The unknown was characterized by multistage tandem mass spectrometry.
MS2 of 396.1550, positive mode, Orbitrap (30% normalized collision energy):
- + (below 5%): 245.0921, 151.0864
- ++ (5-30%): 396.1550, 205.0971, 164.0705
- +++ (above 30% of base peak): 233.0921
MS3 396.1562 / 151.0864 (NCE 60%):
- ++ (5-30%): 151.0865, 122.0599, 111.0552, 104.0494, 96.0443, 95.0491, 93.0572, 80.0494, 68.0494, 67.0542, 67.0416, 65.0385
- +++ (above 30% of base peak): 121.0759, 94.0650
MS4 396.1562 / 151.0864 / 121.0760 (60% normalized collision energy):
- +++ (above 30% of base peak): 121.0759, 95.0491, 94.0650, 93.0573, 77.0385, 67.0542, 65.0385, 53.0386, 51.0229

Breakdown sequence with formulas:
C21H22N3O5+, minus C13H11NO4 gives C8H11N2O+, minus CH2O gives C7H9N2+
adduct	[M+H]+
formula	C21H21N3O5
smiles	c1(NC(=O)C2CC(=O)N(c3ccc4c(c3)OCCO4)C2)cnc2c(c1)COCC2
